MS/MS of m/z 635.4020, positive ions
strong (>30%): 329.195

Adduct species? [2M+Na]+. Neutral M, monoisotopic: 306.2056. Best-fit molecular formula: C16H26N4O2. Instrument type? Bruker timsTOF Pro 2. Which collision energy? 40 eV. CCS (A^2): 263.0.
